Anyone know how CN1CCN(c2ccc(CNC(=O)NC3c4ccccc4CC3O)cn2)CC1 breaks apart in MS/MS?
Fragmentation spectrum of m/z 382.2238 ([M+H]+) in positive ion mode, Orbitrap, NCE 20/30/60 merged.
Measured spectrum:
(58.065, 3) "C3H8N+"
(84.081, 2) "C5H10N+"
(98.084, 7) "C5H10N2+"
(106.065, 6) "C7H8N+"
(121.076, 12) "C7H9N2+"
(133.076, 12) "C8H9N2+"
(134.084, 9) "C8H10N2+"
(147.092, 5) "C9H11N2+"
(161.107, 5) "C10H13N2+"
(176.082, 73) "C9H10N3O+"
(178.134, 44) "C10H16N3+"
(190.134, 100) "C11H16N3+"
(202.098, 3) "C11H12N3O+"
(233.140, 8) "C12H17N4O+"
(382.224, 8) "C21H28N5O2+"
